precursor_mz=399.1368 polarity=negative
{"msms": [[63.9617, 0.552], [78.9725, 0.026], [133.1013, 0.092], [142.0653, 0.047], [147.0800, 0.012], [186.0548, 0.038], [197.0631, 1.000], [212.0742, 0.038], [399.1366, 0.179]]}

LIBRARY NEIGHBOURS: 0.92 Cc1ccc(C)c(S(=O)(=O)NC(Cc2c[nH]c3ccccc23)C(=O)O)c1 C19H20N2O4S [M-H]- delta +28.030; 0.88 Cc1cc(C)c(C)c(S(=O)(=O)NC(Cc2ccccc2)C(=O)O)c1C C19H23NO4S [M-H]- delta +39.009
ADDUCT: [M-H]-
CANDIDATE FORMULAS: C14H27ClFN4O4P (-0.4 ppm), C17H26ClN4O3P (+2.4 ppm), C17H25F4O4P (+3.5 ppm), C21H24N2O4S (-4.0 ppm), C15H23F3N2O7 (-4.1 ppm); 73 CHNOPSFCl formulas within 5 ppm
FORMULA: C21H24N2O4S
SMILES: Cc1cc(C)c(C)c(S(=O)(=O)NC(Cc2c[nH]c3ccccc23)C(=O)O)c1C
NAME: N-[(2,3,5,6-tetramethylphenyl)sulfonyl]tryptophan
INSTRUMENT: Orbitrap ID-X
COLLISION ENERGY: NCE 20/30/60 merged
